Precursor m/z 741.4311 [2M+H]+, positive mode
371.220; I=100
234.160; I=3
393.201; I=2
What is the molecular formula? C19H26N6O2. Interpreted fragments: 371.220 C19H27N6O2+, 234.160 C13H20N3O+. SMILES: Cc1cnc(C(=O)NCC2CC(=O)N(C(C)(C)C)C2c2cnn(C)c2)cn1. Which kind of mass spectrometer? Bruker timsTOF Pro 2. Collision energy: 20 eV. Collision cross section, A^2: 282.8.
